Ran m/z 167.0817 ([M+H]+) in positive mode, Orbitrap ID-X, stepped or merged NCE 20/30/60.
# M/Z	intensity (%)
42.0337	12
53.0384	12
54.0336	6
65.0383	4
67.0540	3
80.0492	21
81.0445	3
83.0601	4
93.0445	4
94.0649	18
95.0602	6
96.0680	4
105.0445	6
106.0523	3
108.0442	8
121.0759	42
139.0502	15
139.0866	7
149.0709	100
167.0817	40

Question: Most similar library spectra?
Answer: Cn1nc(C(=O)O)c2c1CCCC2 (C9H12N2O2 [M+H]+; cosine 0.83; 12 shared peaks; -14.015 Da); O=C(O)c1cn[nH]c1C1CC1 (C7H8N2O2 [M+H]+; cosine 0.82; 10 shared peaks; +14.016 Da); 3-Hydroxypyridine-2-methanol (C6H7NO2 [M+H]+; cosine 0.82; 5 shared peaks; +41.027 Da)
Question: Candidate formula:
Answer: C8H10N2O2
Question: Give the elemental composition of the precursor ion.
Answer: C8H11N2O2+
Question: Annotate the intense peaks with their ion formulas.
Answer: 149.0709 C8H9N2O+; 139.0866 C7H11N2O+; 139.0502 C6H7N2O2+; 121.0759 C7H9N2+; 105.0445 C6H5N2+; 96.0680 C5H8N2+; 95.0602 C5H7N2+; 83.0601 C4H7N2+
Question: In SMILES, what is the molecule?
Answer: Cn1cc(C(=O)O)c(C2CC2)n1
